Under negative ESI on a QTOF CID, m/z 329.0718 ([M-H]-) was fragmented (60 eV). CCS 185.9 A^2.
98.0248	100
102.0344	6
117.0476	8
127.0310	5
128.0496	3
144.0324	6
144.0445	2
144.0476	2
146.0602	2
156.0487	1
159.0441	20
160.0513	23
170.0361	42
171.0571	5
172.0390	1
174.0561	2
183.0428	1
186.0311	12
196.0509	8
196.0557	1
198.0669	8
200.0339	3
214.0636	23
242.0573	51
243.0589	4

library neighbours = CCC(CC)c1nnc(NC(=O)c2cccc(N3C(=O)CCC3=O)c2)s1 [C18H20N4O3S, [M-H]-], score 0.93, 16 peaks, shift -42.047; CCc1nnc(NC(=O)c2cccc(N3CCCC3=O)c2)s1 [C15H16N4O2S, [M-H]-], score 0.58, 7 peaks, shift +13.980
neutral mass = 330.0787
candidate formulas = C16H20Cl2O3 (+0.4 ppm), C15H14N4O3S (+1.3 ppm), C13H19N2O4PS (-3.8 ppm), C16H15N2O4P (+6.5 ppm), C14H17Cl2FN4 (-7.1 ppm); 85 CHNOPSFCl formulas within 10 ppm
formula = C15H14N4O3S
precursor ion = C15H13N4O3S-
fragments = 200.0339 C11H6NO3-; 171.0571 C10H7N2O-; 159.0441 C10H7O2-; 127.0310 C8H3N2-; 102.0344 C7H4N-; 98.0248 C4H4NO2-
smiles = N1(c2cccc(C(=O)Nc3nnc(CC)s3)c2)C(=O)CCC1=O
name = 3-(2,5-dioxopyrrolidin-1-yl)-N-(5-ethyl-1,3,4-thiadiazol-2-yl)benzamide
